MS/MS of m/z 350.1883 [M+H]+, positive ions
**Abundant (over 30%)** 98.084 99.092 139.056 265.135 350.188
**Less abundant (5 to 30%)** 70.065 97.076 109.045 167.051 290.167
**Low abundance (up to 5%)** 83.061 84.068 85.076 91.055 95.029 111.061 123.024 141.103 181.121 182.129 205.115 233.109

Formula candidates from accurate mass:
C9H26F2N7O3P (+2.1 ppm), C18H24FN3O3 (+2.4 ppm), C16H21F2N7 (-4.7 ppm), C11H27N9S2 (-5.9 ppm), C17H32ClNO2S (-9.2 ppm); 39 CHNOPSFCl formulas within 10 ppm
Write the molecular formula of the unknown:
C18H24FN3O3
Best-matching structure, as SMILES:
COC(=O)C(c1ccc(F)cc1)N1CCN(CC(=O)NC2CC2)CC1
MS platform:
Bruker timsTOF Pro 2
Which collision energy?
stepped 20/40/60 eV
CCS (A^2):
182.7
